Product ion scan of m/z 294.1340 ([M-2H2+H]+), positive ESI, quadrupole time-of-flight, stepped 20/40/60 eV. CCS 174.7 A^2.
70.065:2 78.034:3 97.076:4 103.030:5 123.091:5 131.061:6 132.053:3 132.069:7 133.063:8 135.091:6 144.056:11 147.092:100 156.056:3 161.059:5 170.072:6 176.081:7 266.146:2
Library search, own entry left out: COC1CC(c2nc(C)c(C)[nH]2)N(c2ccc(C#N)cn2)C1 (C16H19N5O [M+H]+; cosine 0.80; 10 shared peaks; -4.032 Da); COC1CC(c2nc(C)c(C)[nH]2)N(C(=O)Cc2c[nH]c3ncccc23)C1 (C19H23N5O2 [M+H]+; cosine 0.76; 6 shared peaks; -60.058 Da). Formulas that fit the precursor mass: C11H19F4N5 (+1.2 ppm), C15H23NO5 (+1.3 ppm), C13H25F2NO2S (+2.1 ppm), C16H19N5O (-3.2 ppm), C8H21ClFN9 (-4.1 ppm); 19 CHNOPSFCl formulas within 10 ppm. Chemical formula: C16H19N5O. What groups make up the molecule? methoxy; nitrile; pyridine; pyrrolidine; imidazole. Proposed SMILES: COC1CC(c2nc(C)c(C)[nH]2)N(c2ncccc2C#N)C1. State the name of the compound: 2-[(2S,4R)-2-(4,5-dimethyl-1H-imidazol-2-yl)-4-methoxypyrrolidin-1-yl]pyridine-3-carbonitrile.
